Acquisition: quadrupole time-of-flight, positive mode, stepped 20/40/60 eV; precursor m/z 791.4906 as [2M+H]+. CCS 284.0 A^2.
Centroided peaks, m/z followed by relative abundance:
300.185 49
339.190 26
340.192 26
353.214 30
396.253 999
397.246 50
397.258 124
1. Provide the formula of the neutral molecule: C21H29N7O
2. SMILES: CN1CC(c2ccnc(N3CCCC3)n2)C2(C1)CN(C(=O)Cc1cncn1C)C2
